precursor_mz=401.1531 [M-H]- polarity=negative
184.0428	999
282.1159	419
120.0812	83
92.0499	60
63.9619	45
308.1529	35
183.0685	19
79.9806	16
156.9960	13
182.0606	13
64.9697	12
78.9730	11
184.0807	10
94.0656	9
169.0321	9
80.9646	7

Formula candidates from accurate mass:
C14H21ClF2N10 (-0.9 ppm), C21H26N2O4S (-2.4 ppm), C25H18N6 (+2.7 ppm), C11H21F3N8O5 (+4.2 ppm); 69 CHNOPSFCl formulas within 5 ppm
What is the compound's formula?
C21H26N2O4S
Can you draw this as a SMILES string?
Cc1ccc(C)c(S(=O)(=O)NC2CCCC(OC(=O)Nc3ccccc3)C2)c1
Instrument:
Orbitrap ID-X
Collision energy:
NCE 60
